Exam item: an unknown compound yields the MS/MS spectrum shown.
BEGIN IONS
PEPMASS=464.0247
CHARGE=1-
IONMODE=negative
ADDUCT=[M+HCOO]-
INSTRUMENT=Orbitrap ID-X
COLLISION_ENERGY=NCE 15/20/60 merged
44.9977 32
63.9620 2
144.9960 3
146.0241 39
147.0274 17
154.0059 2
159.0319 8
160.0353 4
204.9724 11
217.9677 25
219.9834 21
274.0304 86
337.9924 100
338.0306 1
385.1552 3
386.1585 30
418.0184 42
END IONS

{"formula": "C16H18ClNO6S2", "name": "1-((3-chloro-4-methoxyphenyl)sulfonyl)-3-((furan-2-ylmethyl)sulfonyl)pyrrolidine", "smiles": "Clc1cc(S(=O)(=O)N2CCC(S(=O)(=O)Cc3ccco3)C2)ccc1OC"}
